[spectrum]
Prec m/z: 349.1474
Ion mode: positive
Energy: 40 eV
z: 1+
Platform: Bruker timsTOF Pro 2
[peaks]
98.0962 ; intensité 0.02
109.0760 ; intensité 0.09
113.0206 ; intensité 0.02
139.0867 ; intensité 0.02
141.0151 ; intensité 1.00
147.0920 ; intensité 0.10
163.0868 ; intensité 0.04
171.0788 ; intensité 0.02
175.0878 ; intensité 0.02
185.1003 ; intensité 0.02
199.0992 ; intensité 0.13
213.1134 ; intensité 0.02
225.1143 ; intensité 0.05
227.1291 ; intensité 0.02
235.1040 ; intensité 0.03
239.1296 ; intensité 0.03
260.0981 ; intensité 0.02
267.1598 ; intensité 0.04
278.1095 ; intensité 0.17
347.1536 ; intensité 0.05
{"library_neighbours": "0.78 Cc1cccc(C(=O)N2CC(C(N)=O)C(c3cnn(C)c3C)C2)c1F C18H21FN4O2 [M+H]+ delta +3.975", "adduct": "[M+H]+", "formula": "C17H18F2N4O2", "name": "(3R,4S)-1-(2,6-difluorobenzoyl)-4-(1,5-dimethyl-1H-pyrazol-4-yl)pyrrolidine-3-carboxamide", "smiles": "O=C(N)C1CN(C(=O)c2c(F)cccc2F)CC1c1cnn(C)c1C"}
